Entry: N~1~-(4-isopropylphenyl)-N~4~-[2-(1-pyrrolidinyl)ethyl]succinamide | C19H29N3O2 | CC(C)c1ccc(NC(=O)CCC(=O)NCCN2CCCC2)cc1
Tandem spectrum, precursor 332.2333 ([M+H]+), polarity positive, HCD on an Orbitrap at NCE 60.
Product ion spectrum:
strong (>30%): 98.0960 [C6H12N+] 126.0545 [C6H8NO2+]
medium (5-30%): 98.0596 [C5H8NO+] 44.0493 [C2H6N+] 176.0703 [C10H10NO2+] 55.0539 [C4H7+] 56.0492 [C3H6N+] 243.1490 [C15H19N2O+] 55.0175 [C3H3O+]
weak (<5%): 201.1021 [C12H13N2O+] 72.0803 [C4H10N+] 148.0752 [C9H10NO+]
